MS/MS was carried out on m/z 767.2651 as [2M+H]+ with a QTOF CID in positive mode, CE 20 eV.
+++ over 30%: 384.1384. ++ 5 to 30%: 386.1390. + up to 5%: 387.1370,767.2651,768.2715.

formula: C20H21N3O3S
